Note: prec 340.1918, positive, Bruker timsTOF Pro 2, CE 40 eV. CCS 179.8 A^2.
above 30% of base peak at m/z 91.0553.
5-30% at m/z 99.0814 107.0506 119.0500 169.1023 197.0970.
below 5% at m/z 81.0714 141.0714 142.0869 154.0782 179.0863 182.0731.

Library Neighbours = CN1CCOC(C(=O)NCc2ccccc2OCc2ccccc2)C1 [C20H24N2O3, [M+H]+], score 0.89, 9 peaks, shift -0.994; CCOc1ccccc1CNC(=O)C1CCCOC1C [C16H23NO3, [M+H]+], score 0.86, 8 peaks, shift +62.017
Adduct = [M+H]+
Formula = C21H25NO3
Fragments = 197.0970 C14H13O+, 169.1023 C13H13+, 119.0500 C8H7O+, 99.0814 C6H11O+, 91.0553 C7H7+
Diagnostic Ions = 91.0553 = benzyl/tropylium
Rdbe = 10
Smiles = CC1(C(=O)NCc2ccccc2OCc2ccccc2)CCOCC1
